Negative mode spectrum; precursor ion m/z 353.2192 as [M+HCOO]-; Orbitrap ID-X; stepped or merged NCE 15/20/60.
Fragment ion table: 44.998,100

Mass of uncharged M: 308.2212. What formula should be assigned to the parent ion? C17H29N4O4-. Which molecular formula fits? C16H28N4O2. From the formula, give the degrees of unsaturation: 5. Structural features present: urea; pyrazole. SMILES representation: CCCCn1ncc(NC(=O)NCC2CCOC(C)C2)c1C.
